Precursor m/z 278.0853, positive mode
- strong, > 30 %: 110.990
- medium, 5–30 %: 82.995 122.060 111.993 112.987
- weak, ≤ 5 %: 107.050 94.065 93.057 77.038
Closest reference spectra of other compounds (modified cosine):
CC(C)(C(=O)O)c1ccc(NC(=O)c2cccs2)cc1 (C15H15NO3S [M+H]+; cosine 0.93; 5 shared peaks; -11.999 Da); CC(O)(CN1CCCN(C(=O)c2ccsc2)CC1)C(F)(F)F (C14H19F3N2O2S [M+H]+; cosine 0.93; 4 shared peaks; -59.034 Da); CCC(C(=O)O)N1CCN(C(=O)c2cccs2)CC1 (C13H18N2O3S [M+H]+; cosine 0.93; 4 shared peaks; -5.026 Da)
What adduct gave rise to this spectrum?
[M+H]+
Exact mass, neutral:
277.0773
Formula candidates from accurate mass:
C14H15NO3S (+2.7 ppm), C9H16ClN5OS (+5.8 ppm), C8H18Cl2FN3O2 (+7.3 ppm); 29 CHNOPSFCl formulas within 10 ppm
What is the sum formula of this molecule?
C14H15NO3S
Any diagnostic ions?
77.038 = phenyl
Give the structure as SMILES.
COc1cc(C)c(NC(=O)c2cccs2)cc1OC
Which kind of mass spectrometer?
Bruker timsTOF Pro 2
Which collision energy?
60 eV
CCS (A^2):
163.6
